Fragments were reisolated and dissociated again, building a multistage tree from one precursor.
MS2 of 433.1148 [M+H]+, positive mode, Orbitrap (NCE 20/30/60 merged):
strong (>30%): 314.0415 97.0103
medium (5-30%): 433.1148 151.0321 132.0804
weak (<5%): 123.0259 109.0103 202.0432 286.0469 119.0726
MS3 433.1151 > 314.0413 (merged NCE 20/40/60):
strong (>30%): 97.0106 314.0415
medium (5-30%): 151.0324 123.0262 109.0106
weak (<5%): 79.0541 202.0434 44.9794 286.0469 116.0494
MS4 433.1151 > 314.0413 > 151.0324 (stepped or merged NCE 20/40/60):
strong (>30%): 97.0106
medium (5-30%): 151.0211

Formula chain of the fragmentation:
C23H21N4OS2+ -(C8H9N)-> C15H12N3OS2+
Q: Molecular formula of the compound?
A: C23H20N4OS2
Q: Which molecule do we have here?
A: 2-(2,3-dihydro-1H-indol-1-yl)-2-oxoethyl4-phenyl-5-(2-thienylmethyl)-4H-1,2,4-triazol-3-ylsulfide
Q: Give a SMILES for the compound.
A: O=C(CSc1nnc(Cc2cccs2)n1-c1ccccc1)N1CCc2ccccc21
